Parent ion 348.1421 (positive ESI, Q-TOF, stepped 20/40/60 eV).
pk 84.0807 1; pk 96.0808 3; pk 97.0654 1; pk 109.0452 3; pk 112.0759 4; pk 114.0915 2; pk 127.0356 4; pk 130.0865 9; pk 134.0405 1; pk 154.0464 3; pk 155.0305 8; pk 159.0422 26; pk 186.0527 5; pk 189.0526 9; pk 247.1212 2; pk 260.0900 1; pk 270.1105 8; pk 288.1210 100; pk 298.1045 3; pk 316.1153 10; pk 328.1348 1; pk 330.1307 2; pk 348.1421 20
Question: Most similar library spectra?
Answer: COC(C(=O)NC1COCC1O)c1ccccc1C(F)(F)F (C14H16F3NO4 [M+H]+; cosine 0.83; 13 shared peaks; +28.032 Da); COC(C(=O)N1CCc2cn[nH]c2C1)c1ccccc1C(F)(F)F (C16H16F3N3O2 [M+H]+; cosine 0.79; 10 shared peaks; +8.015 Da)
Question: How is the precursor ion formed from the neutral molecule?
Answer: [M+H]+
Question: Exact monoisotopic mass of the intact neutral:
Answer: 347.1344
Question: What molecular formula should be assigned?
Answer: C16H20F3NO4
Question: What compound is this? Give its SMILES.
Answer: OCC1(O)CCN(C(=O)C(OC)c2ccccc2C(F)(F)F)CC1
